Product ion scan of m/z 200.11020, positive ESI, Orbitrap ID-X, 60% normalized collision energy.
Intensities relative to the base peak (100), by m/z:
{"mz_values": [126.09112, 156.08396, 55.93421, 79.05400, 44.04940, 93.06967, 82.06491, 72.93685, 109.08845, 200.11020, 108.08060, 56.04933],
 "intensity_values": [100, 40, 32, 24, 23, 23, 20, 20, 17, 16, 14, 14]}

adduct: [M+H]+
formula: C10H17NOS
class: Organoheterocyclic compounds > Azaspirodecane derivatives
smiles: CC1OC2(CS1)CN1CCC2CC1
name: Cevimeline
